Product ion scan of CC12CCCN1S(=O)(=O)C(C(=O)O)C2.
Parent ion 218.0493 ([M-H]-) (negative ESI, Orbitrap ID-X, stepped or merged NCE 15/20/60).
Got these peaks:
63.962 64 O2S-
64.970 9 HO2S-
90.986 52 C2H3O2S-
174.059 100 C7H12NO2S-
218.047 5
